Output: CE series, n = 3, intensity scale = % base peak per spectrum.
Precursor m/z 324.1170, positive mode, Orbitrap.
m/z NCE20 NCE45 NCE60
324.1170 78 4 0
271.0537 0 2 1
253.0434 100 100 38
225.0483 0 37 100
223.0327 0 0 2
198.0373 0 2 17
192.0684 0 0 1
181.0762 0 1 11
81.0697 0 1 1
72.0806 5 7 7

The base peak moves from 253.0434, C14H9N2OS+, at the lowest energy to 225.0483, C13H9N2S+, at the highest.
1. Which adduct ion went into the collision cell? [M+H]+
2. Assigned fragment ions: 253.0434 C14H9N2OS+; 225.0483 C13H9N2S+
3. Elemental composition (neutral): C18H17N3OS
4. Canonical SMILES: Nc1c(C(=O)N2CCCC2)sc2nc(-c3ccccc3)ccc12
